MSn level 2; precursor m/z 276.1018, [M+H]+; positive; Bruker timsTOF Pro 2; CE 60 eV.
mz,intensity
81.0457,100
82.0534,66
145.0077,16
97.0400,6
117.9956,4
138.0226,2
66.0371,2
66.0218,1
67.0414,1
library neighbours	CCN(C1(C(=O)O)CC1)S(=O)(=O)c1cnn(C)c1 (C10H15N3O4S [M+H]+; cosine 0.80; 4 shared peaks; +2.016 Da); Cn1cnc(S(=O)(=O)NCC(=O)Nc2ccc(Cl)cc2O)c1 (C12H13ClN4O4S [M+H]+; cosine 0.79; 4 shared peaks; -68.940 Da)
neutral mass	275.0940
candidate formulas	C10H14F5NO2 (+0.2 ppm), C10H17N3O4S (+2.0 ppm), C13H14ClN5 (+2.7 ppm), C9H20Cl2FN3O (-8.1 ppm); 33 CHNOPSFCl formulas within 10 ppm
formula	C10H17N3O4S
groups	ester, sulfonamide, pyrazole
smiles	C(=O)(OCC)C(C)N(C)S(=O)(=O)c1cnn(C)c1
